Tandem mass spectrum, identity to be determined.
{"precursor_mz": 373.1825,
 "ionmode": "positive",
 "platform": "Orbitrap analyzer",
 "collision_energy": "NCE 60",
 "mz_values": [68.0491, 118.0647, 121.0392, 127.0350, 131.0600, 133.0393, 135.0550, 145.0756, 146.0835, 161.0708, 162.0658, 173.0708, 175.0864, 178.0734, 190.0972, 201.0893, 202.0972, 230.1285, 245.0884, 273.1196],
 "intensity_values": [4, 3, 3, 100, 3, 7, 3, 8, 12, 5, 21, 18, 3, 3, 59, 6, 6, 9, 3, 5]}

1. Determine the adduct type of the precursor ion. [M+H]+
2. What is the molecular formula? C20H22F2N4O
3. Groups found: amide; secondary amine; aniline nitrogen; benzene ring; pyridine; pyrrolidine; aryl fluoride
4. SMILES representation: O=C(NC1CC1)c1ccc(N2CCC(NCc3ccc(F)c(F)c3)C2)nc1
5. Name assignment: N-CYCLOPROPYL-6-(3-{[(3,4-DIFLUOROPHENYL)METHYL]AMINO}PYRROLIDIN-1-YL)PYRIDINE-3-CARBOXAMIDE
